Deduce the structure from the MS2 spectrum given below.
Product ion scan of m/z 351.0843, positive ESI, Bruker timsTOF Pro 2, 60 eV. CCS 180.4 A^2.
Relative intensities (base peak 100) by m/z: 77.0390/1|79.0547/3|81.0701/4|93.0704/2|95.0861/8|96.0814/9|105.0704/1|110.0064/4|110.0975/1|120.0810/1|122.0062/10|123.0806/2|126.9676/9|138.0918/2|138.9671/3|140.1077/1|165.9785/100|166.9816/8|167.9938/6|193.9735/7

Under [M+H]+, neutral M equals 351.0843 - 1.0073 = 350.0770 Da.
Formula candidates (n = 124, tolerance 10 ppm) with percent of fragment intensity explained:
C13H19FN2O4S2 0.0 ppm, 96%
C12H17F2N4O2PS -2.2 ppm, 94%
C12H15FN2O9 +2.5 ppm, 88%
C13H17ClF2N4OS -2.7 ppm, 86%
C16H18N2O3S2 +3.3 ppm, 95%
Candidate C16H18N2O3S2 preferred (+3.3 ppm, RDBE 9); candidates such as C13H19FN2O4S2 achieve the same coverage only with more heteroatom kinds.
The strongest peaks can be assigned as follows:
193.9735 C8H4NOS2+, loss of C8H15NO2
167.9938 C7H6NS2+, loss of C9H13NO3
165.9785 C7H4NS2+, loss of C9H15NO3
96.0814 C6H10N+, loss of C10H9NO3S2
95.0861 C7H11+, loss of C9H8N2O3S2
81.0701 C6H9+, loss of C10H10N2O3S2
Portions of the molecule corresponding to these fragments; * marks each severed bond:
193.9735 *C(=O)c1cnc(-c2ccsc2)s1
167.9938 *c1cnc(-c2ccsc2)s1
165.9785 *c1cnc(-c2ccsc2)s1
96.0814 *CC1CCCN(*)C1
Verdict: O=C(O)CCC1CCCN(C(=O)c2cnc(-c3ccsc3)s2)C1 (formula C16H18N2O3S2).
